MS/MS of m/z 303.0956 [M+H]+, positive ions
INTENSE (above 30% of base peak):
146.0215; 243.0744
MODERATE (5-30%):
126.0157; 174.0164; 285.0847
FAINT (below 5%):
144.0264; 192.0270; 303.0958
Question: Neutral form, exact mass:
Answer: 302.0878
Question: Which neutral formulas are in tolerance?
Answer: C13H13F3N2O3 (+1.6 ppm), C11H24ClO3PS (+3.6 ppm), C8H14ClF3N6O (+4.5 ppm); 52 CHNOPSFCl formulas within 10 ppm
Question: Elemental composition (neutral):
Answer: C13H13F3N2O3
Question: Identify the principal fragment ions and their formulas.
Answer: 285.0847 C13H12F3N2O2+; 243.0744 C11H10F3N2O+; 174.0164 C7H3F3NO+; 146.0215 C6H3F3N+
Question: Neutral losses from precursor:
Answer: H2O (water) to 285.0847; C2H4O2 (acetic acid) to 243.0744
Question: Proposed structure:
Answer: O=C(O)CC1CCCN1C(=O)c1ncccc1C(F)(F)F
Question: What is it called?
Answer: 2-{1-[3-(trifluoromethyl)pyridine-2-carbonyl]pyrrolidin-2-yl}acetic acid
Question: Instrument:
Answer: Bruker timsTOF Pro 2
Question: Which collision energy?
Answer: 20/40/60 eV combined
